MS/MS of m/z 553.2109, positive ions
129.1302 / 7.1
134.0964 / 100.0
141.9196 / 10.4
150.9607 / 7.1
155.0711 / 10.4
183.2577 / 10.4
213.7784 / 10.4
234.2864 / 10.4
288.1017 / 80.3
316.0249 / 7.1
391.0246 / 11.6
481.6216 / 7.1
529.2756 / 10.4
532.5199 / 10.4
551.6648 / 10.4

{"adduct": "[2M+Na]+", "neutral_mass": "265.1114", "formula": "C14H16FNO3", "rdbe": "7", "smiles": "Cc1cc(F)ccc1CCNC(=O)C1CC1C(=O)O", "name": "2-{[2-(4-fluoro-2-methylphenyl)ethyl]carbamoyl}cyclopropane-1-carboxylic acid", "instrument": "Bruker timsTOF Pro 2", "collision_energy": "60 eV", "ccs": "213.4"}
